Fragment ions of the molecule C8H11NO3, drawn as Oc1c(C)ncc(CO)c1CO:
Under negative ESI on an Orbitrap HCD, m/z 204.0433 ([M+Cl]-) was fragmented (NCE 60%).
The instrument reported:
Intense, over 30%: 122.0607, 108.0450, 121.0528 | Moderate, 5 to 30%: 107.0372, 44.9977
